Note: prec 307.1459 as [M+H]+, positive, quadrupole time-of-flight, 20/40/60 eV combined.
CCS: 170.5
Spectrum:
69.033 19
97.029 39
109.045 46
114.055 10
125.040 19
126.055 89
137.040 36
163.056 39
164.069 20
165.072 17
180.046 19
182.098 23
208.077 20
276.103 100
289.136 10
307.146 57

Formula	C16H19FN2O3
Smiles	CNC(=O)C1(C(=O)N2CCC(Oc3cccc(F)c3)C2)CC1
